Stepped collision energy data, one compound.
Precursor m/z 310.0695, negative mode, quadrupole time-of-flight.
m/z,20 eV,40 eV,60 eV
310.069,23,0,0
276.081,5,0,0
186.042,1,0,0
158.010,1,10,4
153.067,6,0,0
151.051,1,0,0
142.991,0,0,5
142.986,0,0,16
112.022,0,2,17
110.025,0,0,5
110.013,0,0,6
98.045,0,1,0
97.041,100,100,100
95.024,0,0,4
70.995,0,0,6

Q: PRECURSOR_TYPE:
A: [M-H]-
Q: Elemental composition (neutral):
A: C13H17N3O2S2
Q: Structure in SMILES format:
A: CCc1nc(CSC(C)C(=O)Nc2cc(C)no2)cs1
